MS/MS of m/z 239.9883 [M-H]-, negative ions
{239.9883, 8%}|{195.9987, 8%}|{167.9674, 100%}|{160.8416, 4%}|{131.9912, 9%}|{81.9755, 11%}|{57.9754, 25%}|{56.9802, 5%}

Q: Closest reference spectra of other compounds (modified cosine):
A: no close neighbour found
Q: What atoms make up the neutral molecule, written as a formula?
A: C10H8ClNO2S
Q: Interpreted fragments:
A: 195.9987 C9H7ClNS-; 167.9674 C7H3ClNS-; 131.9912 C7H2NS-
Q: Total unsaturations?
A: 7
Q: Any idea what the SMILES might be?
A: O=C(O)CCc1nc2cc(Cl)ccc2s1
Q: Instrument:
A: Orbitrap ID-X, MSn scans merged into one pseudo-MS2
Q: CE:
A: stepped or merged NCE 20/30/40/60
